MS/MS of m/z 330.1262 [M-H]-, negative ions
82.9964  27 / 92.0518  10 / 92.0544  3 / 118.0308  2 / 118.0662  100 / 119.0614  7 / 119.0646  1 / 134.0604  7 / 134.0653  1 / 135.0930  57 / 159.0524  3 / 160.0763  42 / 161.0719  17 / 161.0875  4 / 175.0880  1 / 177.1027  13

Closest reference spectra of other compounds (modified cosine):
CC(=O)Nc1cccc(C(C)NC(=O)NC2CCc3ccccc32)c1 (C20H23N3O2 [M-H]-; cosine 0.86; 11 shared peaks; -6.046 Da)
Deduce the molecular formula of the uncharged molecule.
C17H21N3O2S
Q: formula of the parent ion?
C17H20N3O2S-
Which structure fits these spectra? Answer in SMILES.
CC(=O)Nc1cccc(C(C)NC(=O)NC(C)c2cccs2)c1
Known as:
N-{3-[1-({[1-(thiophen-2-yl)ethyl]carbamoyl}amino)ethyl]phenyl}acetamide
Which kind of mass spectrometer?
Bruker timsTOF Pro 2
CE:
60 eV
Collision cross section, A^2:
178.0
